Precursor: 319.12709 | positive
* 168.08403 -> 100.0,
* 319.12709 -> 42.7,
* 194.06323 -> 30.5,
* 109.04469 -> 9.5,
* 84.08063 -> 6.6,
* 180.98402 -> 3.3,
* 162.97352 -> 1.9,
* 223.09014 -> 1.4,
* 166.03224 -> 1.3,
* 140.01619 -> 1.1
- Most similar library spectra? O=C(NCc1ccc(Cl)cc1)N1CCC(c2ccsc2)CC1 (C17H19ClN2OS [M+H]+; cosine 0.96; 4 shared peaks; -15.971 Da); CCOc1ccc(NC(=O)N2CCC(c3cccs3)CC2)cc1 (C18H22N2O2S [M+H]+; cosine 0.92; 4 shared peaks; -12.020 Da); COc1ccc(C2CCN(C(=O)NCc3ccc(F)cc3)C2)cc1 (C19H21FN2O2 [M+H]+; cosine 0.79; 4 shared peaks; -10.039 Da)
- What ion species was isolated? [M+H]+
- Which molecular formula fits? C17H19FN2OS
- Annotated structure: O=C(NCc1ccc(F)cc1)N1CCC(c2cccs2)CC1
- Instrument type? Orbitrap ID-X
- Energy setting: 20% (normalized)
